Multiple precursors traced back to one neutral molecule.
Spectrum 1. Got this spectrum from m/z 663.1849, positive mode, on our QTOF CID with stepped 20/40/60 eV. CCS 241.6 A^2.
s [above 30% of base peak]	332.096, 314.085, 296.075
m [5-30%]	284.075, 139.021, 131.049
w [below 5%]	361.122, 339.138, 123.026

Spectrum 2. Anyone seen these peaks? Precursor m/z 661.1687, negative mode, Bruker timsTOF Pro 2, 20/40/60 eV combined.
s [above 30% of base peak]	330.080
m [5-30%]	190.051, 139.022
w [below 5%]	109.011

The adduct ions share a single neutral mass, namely 331.0888 from 663.1849 as [2M+H]+; 331.0880 from 661.1687 as [2M-H]-.
1. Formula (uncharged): C17H17NO4S
2. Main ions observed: from the [2M+H]+ precursor, 332.096 C17H18NO4S+; 314.085 C17H16NO3S+; 296.075 C17H14NO2S+; 139.021 C7H7OS+; 131.049 C9H7O+
3. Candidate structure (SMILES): O=C(O)c1cccc(CCNC(=O)c2cc3c(s2)CCOC3)c1
